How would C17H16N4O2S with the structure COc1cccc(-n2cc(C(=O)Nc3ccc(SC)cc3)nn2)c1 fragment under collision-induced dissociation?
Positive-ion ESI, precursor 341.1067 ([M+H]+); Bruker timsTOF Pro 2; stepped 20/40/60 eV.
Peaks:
[266.1052,100%]
[144.0447,71%]
[138.0375,60%]
[116.0498,25%]
[132.0449,22%]
[133.0517,19%]
[147.0679,13%]
[111.0263,13%]
[265.0971,12%]
[174.0558,12%]
[285.1053,12%]
[223.0861,11%]
[123.0683,11%]
[146.0607,11%]
[134.0593,10%]
[104.0497,10%]
[77.0384,10%]
[238.1104,9%]
[249.1021,8%]
[131.0368,8%]
